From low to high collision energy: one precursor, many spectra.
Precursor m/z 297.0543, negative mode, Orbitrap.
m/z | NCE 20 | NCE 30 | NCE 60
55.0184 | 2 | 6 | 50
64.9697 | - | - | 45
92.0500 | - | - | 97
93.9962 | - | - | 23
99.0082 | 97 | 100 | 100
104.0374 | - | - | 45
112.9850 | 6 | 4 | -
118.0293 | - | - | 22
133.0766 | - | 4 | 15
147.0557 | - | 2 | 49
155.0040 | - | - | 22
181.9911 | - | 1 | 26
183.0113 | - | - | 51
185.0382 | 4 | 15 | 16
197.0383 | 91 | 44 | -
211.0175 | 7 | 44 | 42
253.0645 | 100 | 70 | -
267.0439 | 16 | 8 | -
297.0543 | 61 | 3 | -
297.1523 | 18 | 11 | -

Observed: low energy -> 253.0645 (C11H13N2O3S-) base peak; high energy -> 99.0082 (C4H3O3-) base peak.
Ion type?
[M-H]-
Fragmentation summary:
267.0439 C11H11N2O4S-; 253.0645 C11H13N2O3S-; 211.0175 C8H7N2O3S-; 197.0383 C8H9N2O2S-; 185.0382 C7H9N2O2S-; 181.9911 C7H4NO3S-; 155.0040 C6H5NO2S-; 118.0293 C7H4NO-
What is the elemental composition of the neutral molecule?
C12H14N2O5S
Give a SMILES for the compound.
CNS(=O)(=O)c1ccc(N2CC(C(=O)O)CC2=O)cc1
